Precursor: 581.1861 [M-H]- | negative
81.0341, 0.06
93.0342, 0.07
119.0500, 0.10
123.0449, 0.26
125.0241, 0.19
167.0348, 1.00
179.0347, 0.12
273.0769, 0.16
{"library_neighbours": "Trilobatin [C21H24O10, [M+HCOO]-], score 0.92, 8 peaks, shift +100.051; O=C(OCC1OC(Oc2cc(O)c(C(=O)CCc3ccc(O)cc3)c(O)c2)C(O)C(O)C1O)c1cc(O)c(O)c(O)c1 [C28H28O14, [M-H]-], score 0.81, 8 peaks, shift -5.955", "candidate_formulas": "C25H37Cl2F5O5 (-0.8 ppm), C18H35N10O6PS2 (+2.4 ppm), C27H34O14 (-2.5 ppm), C30H37Cl2FO6 (-3.0 ppm); 357 CHNOPSFCl formulas within 5 ppm", "formula": "C27H34O14", "fragments": "273.0769 C15H13O5-, 179.0347 C9H7O4-, 167.0348 C8H7O4-, 125.0241 C6H5O3-, 123.0449 C7H7O2-, 119.0500 C8H7O-, 93.0342 C6H5O-, 81.0341 C5H5O-", "smiles": "CC1OC(OC2C(Oc3cc(O)c(C(=O)CCc4ccc(O)cc4)c(O)c3)OC(CO)C(O)C2O)C(O)C(O)C1O", "name": "naringin dihydrochalcone", "instrument": "Orbitrap ID-X", "collision_energy": "NCE 60"}
